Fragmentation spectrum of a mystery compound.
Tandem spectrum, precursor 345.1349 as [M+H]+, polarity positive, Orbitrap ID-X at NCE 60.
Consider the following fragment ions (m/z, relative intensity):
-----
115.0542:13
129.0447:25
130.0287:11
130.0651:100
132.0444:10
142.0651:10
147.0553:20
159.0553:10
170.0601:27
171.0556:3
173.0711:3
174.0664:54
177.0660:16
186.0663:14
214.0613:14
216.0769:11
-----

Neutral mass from [M+H]+: 345.1349 - 1.0073 = 344.1276 Da.
Neutral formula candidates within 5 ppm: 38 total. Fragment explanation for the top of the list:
C20H16N4O2 +0.9 ppm, 100%
C10H14F2N10O2 +2.0 ppm, 100%
C17H17FN4O3 -2.5 ppm, 100%
Tied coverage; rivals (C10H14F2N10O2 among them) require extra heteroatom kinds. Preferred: C20H16N4O2, +0.9 ppm, RDBE 15.
Sub-formulas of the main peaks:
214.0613 C11H8N3O2+, loss of C9H9N
186.0663 C10H8N3O+, loss of C10H9NO
174.0664 C9H8N3O+, loss of C11H9NO
170.0601 C11H8NO+, loss of C9H9N3O
147.0553 C8H7N2O+, loss of C12H10N2O
130.0651 C9H8N+, loss of C11H9N3O2; indolylmethyl (quinolinium)
129.0447 C8H5N2+, loss of C12H12N2O2
Give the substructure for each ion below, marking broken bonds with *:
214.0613 *C1C(=O)NCc2nc3ccccc3c(=O)n21
174.0664 *NCc1nc2ccccc2c(=O)n1*
170.0601 *C(=O)C(*)Cc1c[nH]c2ccccc12
147.0553 *c1nc2ccccc2c(=O)n1*
Best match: Glyantrypine (C20H16N4O2), SMILES O=C1NCc2nc3ccccc3c(=O)n2C1Cc1c[nH]c2ccccc12
Compound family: Benzodiazines
